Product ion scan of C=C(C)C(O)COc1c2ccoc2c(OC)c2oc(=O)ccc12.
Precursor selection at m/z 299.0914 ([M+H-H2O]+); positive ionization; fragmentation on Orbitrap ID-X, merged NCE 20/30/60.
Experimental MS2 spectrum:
231.029:999 175.039:251 188.011:190 216.042:102 160.016:96 299.092:96 203.034:93 91.054:77 215.034:68 145.029:63 229.050:60 89.039:56 173.024:41 119.049:35 159.044:33 257.081:28 147.044:24 217.050:24 271.097:21 109.029:21
